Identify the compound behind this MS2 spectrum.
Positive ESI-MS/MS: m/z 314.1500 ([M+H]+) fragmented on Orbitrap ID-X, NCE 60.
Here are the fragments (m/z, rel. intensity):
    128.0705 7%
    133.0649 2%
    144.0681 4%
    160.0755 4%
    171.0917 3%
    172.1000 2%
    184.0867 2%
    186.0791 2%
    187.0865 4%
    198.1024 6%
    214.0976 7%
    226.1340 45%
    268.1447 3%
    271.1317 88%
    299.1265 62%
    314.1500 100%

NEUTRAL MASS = 313.1426
PRECURSOR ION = C17H20N3O3+
FRAGMENTS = 299.1265 C16H17N3O3+, 268.1447 C16H18N3O+, 226.1340 C14H16N3+, 214.0976 C12H12N3O+, 198.1024 C12H12N3+, 187.0865 C11H11N2O+, 144.0681 C9H8N2+, 128.0705 C6H10NO2+
NEUTRAL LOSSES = CH3 (a methyl radical) to 299.1265, CH2O2 (formic acid (or H2O + CO)) to 268.1447
FORMULA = C17H19N3O3
SMILES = COc1ccc(-c2cc(N3CCCC(C(=O)O)C3)ncn2)cc1
